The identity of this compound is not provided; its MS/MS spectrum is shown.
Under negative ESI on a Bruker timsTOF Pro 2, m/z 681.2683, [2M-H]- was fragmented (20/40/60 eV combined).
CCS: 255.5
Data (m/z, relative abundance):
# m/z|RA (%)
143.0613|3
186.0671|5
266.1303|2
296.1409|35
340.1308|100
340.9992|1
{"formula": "C18H19N3O4", "smiles": "O=C(c1cc(-c2ccccc2)[nH]n1)N1CC2COCCC2(C(=O)O)C1"}
